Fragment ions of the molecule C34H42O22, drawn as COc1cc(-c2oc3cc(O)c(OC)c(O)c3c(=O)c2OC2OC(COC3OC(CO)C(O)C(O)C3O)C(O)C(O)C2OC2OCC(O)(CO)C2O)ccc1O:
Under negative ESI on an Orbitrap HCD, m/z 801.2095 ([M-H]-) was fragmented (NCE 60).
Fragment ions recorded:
{"data": [[165.9908, 23], [258.0158, 65], [270.0157, 16], [286.0105, 100], [287.0185, 32], [301.0338, 56, "C15H9O7-"], [314.0053, 35], [329.0282, 96, "C16H9O8-"]]}
